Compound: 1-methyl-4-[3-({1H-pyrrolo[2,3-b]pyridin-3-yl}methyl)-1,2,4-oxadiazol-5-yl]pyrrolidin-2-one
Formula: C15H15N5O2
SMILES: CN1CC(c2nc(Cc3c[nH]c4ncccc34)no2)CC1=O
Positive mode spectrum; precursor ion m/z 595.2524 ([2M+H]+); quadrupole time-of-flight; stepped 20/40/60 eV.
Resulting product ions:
mass/charge	Rel. Int.
99.064	0.02
131.061	0.35
255.088	0.04
298.131	1.00
